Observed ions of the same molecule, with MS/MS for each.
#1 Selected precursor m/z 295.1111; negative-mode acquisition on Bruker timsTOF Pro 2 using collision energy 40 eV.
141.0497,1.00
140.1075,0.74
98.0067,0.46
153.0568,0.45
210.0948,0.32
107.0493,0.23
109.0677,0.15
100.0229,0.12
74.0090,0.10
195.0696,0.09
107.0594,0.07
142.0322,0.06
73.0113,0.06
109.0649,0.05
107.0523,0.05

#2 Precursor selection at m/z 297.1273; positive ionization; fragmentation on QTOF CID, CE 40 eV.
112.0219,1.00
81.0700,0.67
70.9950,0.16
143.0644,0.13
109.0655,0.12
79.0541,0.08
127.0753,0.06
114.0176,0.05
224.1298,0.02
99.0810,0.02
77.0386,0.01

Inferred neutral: 296.1184 from 295.1111 as [M-H]-, 296.1200 from 297.1273 as [M+H]+
{"formula": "C14H20N2O3S", "fragments": "from the [M+H]+ precursor, 143.0644 C6H11N2S+, 112.0219 C5H6NS+, 109.0655 C7H9O+, 81.0700 C6H9+, 79.0541 C6H7+", "smiles": "Cc1nc(CN(C)C(=O)C2CCCC(C(=O)O)C2)cs1"}
